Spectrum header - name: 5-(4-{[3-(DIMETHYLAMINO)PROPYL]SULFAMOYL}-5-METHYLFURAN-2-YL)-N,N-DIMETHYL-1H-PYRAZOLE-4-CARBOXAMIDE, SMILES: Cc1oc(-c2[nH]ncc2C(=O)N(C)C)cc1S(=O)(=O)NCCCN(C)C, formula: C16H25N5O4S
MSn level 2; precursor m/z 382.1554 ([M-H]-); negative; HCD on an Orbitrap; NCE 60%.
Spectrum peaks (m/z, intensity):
dominant, >30% at m/z 63.962 64.970.
intermediate, 5-30% at m/z 138.066 148.051 161.058 165.069 172.027 174.066 176.082.
minor, <5% at m/z 48.975 65.998 111.055 145.039 159.056 173.034 188.082 216.076 218.091.
